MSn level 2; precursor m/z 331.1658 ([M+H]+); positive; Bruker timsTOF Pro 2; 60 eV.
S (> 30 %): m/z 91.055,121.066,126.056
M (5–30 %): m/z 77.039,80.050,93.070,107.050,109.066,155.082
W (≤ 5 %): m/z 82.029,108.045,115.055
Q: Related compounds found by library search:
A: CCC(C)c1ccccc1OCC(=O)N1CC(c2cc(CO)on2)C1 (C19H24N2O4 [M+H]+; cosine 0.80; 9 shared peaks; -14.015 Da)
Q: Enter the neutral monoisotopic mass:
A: 330.1580
Q: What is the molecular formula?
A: C18H22N2O4
Q: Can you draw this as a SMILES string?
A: CCC(Oc1cccc(C)c1)C(=O)N1CC(c2cc(CO)on2)C1
Q: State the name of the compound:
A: 1-{3-[5-(hydroxymethyl)-1,2-oxazol-3-yl]azetidin-1-yl}-2-(3-methylphenoxy)butan-1-one
